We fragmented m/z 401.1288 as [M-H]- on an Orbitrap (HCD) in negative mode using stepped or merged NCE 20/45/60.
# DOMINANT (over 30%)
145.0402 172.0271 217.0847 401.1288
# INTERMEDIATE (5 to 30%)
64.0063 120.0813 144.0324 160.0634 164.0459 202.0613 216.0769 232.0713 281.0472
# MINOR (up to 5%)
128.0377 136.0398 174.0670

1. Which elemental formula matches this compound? C19H22N4O4S
2. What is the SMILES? c1ccc(N(CC)S(=O)(=O)c2cc(-c3[nH]ncc3C(=O)N(C)C)oc2C)cc1
3. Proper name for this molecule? 5-{4-[ETHYL(PHENYL)SULFAMOYL]-5-METHYLFURAN-2-YL}-N,N-DIMETHYL-1H-PYRAZOLE-4-CARBOXAMIDE
